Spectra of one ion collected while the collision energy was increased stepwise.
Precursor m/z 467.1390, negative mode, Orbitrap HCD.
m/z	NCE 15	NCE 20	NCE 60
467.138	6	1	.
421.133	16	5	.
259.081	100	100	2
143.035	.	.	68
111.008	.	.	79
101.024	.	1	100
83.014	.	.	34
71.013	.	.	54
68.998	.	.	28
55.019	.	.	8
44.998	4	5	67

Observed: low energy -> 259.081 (C11H15O7-) base peak; high energy -> 101.024 (C4H5O3-) base peak.
1. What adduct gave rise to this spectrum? [M+HCOO]-
2. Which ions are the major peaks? 421.133 C17H25O12-; 259.081 C11H15O7-; 143.035 C6H7O4-; 111.008 C5H3O3-; 101.024 C4H5O3-; 83.014 C4H3O2-; 71.013 C3H3O2-; 68.998 C3HO2-
3. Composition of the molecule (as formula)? C17H26O12
4. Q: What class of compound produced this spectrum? Terpene glycosides
5. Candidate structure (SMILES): COC(=O)C1=COC(OC2OC(CO)C(O)C(O)C2O)C2C(CO)C(O)C(O)C12
